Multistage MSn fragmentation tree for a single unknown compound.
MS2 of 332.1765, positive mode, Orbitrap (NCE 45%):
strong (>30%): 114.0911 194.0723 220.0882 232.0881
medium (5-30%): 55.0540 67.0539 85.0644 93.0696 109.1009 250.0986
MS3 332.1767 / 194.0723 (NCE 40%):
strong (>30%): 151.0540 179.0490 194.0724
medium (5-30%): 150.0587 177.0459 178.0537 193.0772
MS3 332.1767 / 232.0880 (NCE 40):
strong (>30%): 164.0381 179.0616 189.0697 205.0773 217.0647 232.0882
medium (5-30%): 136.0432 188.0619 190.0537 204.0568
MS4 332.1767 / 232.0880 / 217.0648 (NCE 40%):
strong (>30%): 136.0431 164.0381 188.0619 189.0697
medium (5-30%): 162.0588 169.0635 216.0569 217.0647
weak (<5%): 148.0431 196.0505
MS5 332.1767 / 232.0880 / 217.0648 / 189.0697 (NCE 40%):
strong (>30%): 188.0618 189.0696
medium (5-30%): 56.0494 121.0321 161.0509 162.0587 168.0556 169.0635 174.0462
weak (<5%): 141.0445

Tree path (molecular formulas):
C18H23FN3O2+, minus C9H14O gives C9H9FN3O+
C18H23FN3O2+, minus C6H12O gives C12H11FN3O+, minus CH3 gives C11H8FN3O+, minus CO gives C10H8FN3+
Question: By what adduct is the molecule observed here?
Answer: [M+H]+
Question: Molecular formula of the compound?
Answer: C18H22FN3O2
Question: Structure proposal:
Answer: c12ncnc(NC3CCOC4(CCCC4)C3)c1ccc(OC)c2F
Question: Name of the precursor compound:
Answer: 8-fluoro-7-methoxy-N-{6-oxaspiro[4.5]decan-9-yl}quinazolin-4-amine
